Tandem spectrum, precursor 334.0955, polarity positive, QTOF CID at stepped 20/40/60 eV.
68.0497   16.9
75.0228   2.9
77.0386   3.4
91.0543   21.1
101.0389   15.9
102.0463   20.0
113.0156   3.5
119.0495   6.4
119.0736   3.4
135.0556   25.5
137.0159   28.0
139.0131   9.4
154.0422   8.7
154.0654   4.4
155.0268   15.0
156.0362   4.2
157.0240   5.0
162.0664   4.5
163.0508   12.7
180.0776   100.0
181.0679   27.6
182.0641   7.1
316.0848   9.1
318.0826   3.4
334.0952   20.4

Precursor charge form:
[M+H]+
Neutral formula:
C16H16ClN3O3
What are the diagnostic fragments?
91.0543 = benzyl/tropylium
Propose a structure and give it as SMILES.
O=C(NC(CO)c1cccc(Cl)c1)c1cc(=O)[nH]c(C2CC2)n1
